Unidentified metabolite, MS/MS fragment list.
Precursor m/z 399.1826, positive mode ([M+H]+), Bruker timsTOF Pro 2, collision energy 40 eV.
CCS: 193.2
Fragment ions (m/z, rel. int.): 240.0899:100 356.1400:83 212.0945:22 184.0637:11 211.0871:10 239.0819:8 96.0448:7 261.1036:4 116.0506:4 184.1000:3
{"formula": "C24H22N4O2", "name": "3-{[3-(2-{6-methyl-4-oxo-3H,4H,5H,6H,7H,8H-pyrido[4,3-d]pyrimidin-2-yl}ethenyl)phenoxy]methyl}benzonitrile", "smiles": "CN1CCc2nc(C=Cc3cccc(OCc4cccc(C#N)c4)c3)[nH]c(=O)c2C1"}
